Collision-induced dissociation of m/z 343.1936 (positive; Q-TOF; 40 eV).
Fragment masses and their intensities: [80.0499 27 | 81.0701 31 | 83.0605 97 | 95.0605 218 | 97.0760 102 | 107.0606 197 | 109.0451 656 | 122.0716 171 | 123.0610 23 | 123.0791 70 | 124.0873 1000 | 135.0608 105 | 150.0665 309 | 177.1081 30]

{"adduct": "[M+H]+", "formula": "C19H23FN4O", "smiles": "Cc1nccc(CNC(=O)NC(c2ccccc2F)C2CCCC2)n1"}
